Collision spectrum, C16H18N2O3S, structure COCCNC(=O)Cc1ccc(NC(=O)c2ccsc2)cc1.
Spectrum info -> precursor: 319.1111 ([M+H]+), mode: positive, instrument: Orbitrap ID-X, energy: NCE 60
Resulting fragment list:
44.0493 284
76.0753 106
107.0487 40
110.9895 999
216.0476 23
